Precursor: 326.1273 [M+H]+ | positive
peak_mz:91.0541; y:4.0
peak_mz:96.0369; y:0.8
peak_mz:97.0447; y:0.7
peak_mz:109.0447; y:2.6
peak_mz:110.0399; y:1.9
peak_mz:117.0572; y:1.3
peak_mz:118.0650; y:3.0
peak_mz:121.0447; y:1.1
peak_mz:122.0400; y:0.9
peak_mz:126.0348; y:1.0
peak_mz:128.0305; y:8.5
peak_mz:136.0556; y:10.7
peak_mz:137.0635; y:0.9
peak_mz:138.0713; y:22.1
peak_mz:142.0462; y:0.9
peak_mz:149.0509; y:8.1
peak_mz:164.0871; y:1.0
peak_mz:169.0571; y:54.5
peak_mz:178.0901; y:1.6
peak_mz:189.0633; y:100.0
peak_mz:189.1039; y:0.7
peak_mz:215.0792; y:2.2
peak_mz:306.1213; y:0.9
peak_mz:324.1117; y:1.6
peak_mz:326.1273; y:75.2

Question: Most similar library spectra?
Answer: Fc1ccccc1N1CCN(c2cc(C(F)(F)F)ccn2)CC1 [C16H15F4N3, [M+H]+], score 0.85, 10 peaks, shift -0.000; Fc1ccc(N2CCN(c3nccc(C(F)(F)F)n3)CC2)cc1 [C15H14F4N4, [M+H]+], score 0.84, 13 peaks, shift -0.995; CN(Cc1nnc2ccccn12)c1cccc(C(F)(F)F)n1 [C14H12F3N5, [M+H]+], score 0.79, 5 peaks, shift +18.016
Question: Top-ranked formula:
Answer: C16H15F4N3
Question: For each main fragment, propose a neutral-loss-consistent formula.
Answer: 189.0633 C8H8F3N2+; 169.0571 C8H7F2N2+; 149.0509 C8H6FN2+; 138.0713 C8H9FN+; 136.0556 C8H7FN+; 128.0305 C6H4F2N+; 118.0650 C8H8N+
Question: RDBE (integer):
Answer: 9
Question: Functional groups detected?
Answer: aniline nitrogen; benzene ring; pyridine; piperazine; trifluoromethyl; aryl fluoride
Question: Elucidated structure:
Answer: Fc1ccc(N2CCN(c3ncccc3C(F)(F)F)CC2)cc1
Question: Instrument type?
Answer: Orbitrap ID-X
Question: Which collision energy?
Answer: merged NCE 20/30/60
